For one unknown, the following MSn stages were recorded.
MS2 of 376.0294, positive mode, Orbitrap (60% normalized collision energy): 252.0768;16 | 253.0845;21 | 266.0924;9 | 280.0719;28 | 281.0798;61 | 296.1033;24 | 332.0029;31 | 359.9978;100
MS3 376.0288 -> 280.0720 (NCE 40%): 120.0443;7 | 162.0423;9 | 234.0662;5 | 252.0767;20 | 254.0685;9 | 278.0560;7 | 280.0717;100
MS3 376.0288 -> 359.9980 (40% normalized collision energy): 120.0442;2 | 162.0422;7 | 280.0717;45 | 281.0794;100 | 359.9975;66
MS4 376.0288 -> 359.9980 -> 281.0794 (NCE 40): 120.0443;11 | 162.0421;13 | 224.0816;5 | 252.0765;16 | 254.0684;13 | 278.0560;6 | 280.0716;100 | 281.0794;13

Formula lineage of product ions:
C16H15BrN3O3+ -(CH5Br)-> C15H10N3O3+
C16H15BrN3O3+ -(CH4)-> C15H11BrN3O3+ -(Br)-> C15H11N3O3+
Q: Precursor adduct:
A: [M+H]+
Q: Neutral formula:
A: C16H14BrN3O3
Q: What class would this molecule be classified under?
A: Diazanaphthalenes / Benzodiazines
Q: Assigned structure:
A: COc1cc2c(Nc3ccc(O)c(Br)c3)ncnc2cc1OC
Q: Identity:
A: WHI-P154
